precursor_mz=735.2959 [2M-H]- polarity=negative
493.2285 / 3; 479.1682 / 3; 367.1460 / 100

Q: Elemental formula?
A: C16H24N4O4S
Q: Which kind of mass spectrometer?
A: Bruker timsTOF Pro 2
Q: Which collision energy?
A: 40 eV
Q: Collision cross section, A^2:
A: 267.0
